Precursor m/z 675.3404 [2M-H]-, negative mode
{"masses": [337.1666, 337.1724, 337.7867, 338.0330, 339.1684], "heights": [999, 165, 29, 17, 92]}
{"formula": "C19H22N4O2", "fragments": "337.1666 C19H21N4O2-", "instrument": "Bruker timsTOF Pro 2", "collision_energy": "20 eV", "ccs": "260.1"}
